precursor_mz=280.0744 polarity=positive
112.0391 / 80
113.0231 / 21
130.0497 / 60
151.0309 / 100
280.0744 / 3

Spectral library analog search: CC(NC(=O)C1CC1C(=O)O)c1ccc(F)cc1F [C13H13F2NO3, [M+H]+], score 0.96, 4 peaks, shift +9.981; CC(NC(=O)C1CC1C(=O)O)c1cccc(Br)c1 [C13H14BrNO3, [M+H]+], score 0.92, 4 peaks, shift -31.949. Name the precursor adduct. [M+H]+. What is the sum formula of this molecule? C14H14ClNO3. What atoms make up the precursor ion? C14H15ClNO3+. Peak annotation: 151.0309 C9H8Cl+; 130.0497 C5H8NO3+; 112.0391 C5H6NO2+. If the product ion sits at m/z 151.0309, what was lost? C5H7NO3. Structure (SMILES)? O=C(O)C1CC1C(=O)NC1CCc2c(Cl)cccc21. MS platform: Orbitrap ID-X. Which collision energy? 20% (normalized).
